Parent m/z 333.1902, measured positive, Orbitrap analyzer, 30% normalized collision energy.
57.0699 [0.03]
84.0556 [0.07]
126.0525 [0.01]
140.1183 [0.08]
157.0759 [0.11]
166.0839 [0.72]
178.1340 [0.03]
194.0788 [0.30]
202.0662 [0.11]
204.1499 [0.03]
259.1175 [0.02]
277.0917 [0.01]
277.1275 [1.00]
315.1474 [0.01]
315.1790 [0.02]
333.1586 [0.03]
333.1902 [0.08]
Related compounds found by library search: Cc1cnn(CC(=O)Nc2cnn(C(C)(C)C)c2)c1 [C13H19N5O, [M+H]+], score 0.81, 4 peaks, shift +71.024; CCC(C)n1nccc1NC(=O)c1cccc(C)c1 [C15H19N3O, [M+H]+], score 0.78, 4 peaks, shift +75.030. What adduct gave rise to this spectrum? [M+H]+. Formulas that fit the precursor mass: C15H23F3N4O (+1.6 ppm), C16H28O7 (-1.7 ppm), C17H32O2S2 (-4.4 ppm); 14 CHNOPSFCl formulas within 5 ppm. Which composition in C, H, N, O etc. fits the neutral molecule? C15H23F3N4O. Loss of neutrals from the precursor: C4H8 (butene) to 277.1275. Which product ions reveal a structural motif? 57.0699 = butyl cation. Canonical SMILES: CC(C)(C)n1cc(NC(=O)C2CCCN(CC(F)(F)F)C2)cn1.
